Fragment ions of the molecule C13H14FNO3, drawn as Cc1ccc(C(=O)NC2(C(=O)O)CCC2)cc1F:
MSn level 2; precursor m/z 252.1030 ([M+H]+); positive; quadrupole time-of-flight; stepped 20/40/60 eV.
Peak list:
- BIG PEAKS, 30-100%: 137.0409 [C8H6FO+], 109.0456 [C7H6F+]
- MID-SIZE PEAKS, 5-30%: 83.0299, 206.0986 [C12H13FNO+]
- SMALL PEAKS, 0-5%: 89.0388 [C7H5+]
